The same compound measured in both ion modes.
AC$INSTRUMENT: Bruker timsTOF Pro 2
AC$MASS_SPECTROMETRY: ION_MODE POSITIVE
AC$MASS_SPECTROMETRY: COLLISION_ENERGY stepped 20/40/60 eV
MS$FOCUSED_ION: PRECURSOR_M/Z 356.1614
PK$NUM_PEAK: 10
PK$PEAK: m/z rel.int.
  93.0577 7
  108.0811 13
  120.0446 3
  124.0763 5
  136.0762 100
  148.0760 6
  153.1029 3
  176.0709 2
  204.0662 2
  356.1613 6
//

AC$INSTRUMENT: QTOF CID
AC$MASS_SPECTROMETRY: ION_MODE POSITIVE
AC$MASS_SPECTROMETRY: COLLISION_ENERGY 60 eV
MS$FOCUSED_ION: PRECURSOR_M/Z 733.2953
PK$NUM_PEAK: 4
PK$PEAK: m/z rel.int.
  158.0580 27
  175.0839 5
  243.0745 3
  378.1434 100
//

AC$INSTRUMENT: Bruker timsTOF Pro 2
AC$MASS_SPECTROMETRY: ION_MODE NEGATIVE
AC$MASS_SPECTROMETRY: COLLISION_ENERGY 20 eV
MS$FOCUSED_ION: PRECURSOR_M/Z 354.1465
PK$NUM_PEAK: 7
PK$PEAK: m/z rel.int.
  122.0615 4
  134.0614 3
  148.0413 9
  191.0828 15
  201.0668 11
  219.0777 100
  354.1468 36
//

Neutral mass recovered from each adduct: 355.1541 from 356.1614 as [M+H]+, 355.1530 from 733.2953 as [2M+Na]+, 355.1538 from 354.1465 as [M-H]-.
formula	C19H21N3O4
fragments	from the [2M+Na]+ precursor, 378.1434 C19H21N3NaO4+; 243.0745 C11H12N2NaO3+; 175.0839 C8H12N2NaO+; 158.0580 C8H9NNaO+
smiles	Cc1cc(C)c(CNC(=O)CN2C(=O)C(C)Oc3ccccc32)c(=O)[nH]1
